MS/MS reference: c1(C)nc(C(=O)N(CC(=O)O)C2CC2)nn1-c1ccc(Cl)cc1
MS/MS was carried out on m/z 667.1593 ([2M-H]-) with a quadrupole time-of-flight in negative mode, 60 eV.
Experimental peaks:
- 114.056[0.04] "C5H8NO2-"
- 151.099[0.10] "C7H11N4-"
- 166.041[0.02] "C10H4N3-"
- 179.094[0.29] "C8H11N4O-"
- 192.033[1.00] "C9H7ClN3-"
- 205.041[0.06]
- 220.065[0.04]
- 261.091[0.93] "C13H14ClN4-"
- 333.076[0.37] "C15H14ClN4O3-"
CCS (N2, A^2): 242.1
